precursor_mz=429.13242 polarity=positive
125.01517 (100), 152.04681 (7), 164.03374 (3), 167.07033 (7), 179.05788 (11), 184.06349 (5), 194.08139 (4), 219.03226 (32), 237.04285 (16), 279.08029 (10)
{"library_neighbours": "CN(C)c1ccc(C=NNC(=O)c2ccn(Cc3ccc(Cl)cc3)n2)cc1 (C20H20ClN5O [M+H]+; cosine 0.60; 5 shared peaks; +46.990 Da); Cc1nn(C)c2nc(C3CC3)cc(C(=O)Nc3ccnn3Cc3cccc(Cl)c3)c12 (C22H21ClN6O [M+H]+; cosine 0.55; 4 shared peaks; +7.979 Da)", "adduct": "[M+H]+", "formula": "C21H21ClN4O4", "diagnostic_ions": "125.01517 = chlorobenzyl", "smiles": "COc1ccc(C=NNC(=O)c2ccn(Cc3ccc(Cl)cc3)n2)c(OC)c1OC", "instrument": "Orbitrap ID-X", "collision_energy": "45% (normalized)"}
